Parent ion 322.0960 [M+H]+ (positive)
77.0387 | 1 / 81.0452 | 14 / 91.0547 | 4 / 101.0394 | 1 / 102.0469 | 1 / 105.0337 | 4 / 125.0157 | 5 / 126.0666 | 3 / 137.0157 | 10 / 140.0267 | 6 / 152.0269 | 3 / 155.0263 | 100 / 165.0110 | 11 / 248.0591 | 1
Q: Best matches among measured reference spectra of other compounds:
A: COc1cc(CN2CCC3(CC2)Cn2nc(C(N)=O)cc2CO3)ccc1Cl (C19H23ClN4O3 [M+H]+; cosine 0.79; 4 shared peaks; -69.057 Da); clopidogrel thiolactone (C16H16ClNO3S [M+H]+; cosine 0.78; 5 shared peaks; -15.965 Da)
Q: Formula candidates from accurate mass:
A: C14H8FN9 (+0.2 ppm), C15H16ClN3O3 (+2.2 ppm), C9H17F2NO9 (+4.9 ppm), C10H22ClF2N3S2 (-7.6 ppm); 68 CHNOPSFCl formulas within 10 ppm
Q: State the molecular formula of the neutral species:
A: C15H16ClN3O3
Q: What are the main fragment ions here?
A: 165.0110 C9H6ClO+; 155.0263 C8H8ClO+; 81.0452 C4H5N2+
Q: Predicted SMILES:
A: COC(=O)CC(NC(=O)Cn1cccn1)c1ccccc1Cl
Q: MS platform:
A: Bruker timsTOF Pro 2
Q: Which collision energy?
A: 40 eV
Q: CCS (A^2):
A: 171.8
